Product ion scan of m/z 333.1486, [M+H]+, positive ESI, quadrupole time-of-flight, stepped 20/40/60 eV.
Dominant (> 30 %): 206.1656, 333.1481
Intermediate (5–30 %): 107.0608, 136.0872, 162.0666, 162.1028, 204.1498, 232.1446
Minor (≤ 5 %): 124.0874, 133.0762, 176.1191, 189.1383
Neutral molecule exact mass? 332.1404
Give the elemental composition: C17H21ClN4O
Which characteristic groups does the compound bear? amide; pyridine; piperidine; aryl chloride
2D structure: CC1CCN(c2ccc(CNC(=O)c3cc(Cl)c[nH]3)cn2)CC1
